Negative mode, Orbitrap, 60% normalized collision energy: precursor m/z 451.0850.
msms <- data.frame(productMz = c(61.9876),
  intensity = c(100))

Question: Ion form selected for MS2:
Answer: [M+Cl]-
Question: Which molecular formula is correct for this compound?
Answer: C19H20N4O5S
Question: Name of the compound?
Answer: 5-[4-(DIMETHYLSULFAMOYL)PHENYL]-N-[(2-METHOXYPHENYL)METHYL]-1,3,4-OXADIAZOLE-2-CARBOXAMIDE
Question: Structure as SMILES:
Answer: COc1ccccc1CNC(=O)c1nnc(-c2ccc(S(=O)(=O)N(C)C)cc2)o1
